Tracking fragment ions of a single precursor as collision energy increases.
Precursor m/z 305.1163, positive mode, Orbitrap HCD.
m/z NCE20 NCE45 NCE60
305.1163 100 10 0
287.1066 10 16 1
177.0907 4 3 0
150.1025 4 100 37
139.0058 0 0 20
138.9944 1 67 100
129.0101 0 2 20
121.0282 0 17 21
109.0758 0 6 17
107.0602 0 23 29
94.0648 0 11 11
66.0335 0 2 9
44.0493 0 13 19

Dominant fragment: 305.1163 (C15H18ClN4O+) at low energy, 138.9944 (C7H4ClO+) at high energy.
Ion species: [M+H]+. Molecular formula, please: C15H17ClN4O. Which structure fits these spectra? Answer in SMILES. c1ccc(C(=O)NCc2nc(C)cc(N(C)C)n2)cc1Cl.
